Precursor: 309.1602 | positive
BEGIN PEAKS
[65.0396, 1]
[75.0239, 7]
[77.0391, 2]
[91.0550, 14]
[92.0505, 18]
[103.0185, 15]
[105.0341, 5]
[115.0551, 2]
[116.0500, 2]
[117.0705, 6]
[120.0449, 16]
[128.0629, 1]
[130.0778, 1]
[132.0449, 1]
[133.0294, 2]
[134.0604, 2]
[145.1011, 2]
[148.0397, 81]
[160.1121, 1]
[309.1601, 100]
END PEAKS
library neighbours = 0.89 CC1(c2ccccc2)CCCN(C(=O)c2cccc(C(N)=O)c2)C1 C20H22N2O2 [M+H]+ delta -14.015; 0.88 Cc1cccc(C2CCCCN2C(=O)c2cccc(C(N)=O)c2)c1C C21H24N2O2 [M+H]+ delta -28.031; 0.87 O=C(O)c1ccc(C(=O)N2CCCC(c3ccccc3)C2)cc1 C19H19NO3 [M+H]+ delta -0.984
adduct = [M+H]+
neutral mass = 308.1525
formula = C19H20N2O2
fragments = 148.0397 C8H6NO2+, 120.0449 C7H6NO+, 117.0705 C9H9+, 105.0341 C7H5O+, 103.0185 C7H3O+, 92.0505 C6H6N+, 91.0550 C7H7+, 75.0239 C6H3+
smiles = NC(=O)c1cccc(C(=O)N2CCC(Cc3ccccc3)C2)c1
instrument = Bruker timsTOF Pro 2
collision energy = stepped 20/40/60 eV
ccs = 174.5
